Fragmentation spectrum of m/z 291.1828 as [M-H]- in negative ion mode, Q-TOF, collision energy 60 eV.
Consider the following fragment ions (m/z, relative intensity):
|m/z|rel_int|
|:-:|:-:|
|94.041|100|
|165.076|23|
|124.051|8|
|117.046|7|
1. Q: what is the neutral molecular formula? C15H24N4O2
2. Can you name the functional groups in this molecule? amide
3. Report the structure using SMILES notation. CCNC(=O)c1ccc(NCC2CCOC2C(C)C)nn1
